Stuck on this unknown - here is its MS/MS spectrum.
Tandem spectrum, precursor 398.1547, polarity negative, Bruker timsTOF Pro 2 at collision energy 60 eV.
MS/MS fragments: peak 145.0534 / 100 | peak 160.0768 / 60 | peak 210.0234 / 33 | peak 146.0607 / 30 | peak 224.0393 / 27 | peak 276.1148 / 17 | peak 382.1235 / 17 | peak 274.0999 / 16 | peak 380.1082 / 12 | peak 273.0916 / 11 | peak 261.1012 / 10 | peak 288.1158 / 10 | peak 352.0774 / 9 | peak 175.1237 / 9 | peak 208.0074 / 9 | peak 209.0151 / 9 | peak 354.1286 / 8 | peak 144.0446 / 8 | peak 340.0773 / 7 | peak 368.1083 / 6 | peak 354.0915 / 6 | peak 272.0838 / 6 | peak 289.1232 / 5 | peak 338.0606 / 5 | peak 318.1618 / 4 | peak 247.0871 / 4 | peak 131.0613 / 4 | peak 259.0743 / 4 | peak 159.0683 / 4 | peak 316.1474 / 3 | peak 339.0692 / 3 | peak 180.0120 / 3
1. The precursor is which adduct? [M-H]-
2. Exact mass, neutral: 399.1617
3. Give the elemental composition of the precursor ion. C21H24N3O3S-
4. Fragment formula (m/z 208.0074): C9H6NO3S-
5. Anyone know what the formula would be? C21H25N3O3S
6. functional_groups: lactam; tertiary amine; aniline nitrogen; sulfonamide; benzene ring
7. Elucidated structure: CCCN1Cc2cccc(NS(=O)(=O)c3ccc4c(c3)C(C)(C)C(=O)N4)c2C1
